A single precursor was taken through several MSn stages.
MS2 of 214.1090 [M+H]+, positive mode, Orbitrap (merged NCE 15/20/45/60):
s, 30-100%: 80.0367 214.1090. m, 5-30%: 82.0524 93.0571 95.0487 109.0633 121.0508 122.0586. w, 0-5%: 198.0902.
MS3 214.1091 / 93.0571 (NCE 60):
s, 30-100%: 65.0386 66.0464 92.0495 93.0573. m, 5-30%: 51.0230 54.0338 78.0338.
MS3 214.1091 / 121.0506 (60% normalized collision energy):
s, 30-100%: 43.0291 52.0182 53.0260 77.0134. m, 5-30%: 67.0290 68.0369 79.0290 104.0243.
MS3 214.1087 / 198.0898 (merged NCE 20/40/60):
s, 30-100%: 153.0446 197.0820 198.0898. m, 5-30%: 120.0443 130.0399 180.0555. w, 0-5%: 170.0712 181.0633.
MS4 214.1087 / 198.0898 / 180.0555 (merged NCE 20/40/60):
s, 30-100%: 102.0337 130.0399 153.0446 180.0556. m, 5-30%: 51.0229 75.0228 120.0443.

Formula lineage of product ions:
C11H12N5+, minus C6H7N gives C5H5N4+
C11H12N5+, minus H2N gives C11H10N4+, minus H4N gives C11H6N3+
What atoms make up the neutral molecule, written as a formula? C11H11N5
Into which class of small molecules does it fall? Organoheterocyclic compounds > Pyridines and derivatives > Aminopyridines and derivatives
Structural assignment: Nc1ccc(N=Nc2ccccc2)c(N)n1
What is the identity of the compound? phenazopyridine
